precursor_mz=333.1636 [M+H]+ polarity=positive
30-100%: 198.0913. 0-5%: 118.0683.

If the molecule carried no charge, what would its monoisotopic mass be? 332.1558
What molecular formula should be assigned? C18H24N2O2S
Can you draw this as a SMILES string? CSCCC(CO)NC(=O)c1ccc2[nH]c3c(c2c1)CCCC3
Which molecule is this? EiM08-40300
Which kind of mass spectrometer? Orbitrap ID-X
Collision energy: NCE 30%
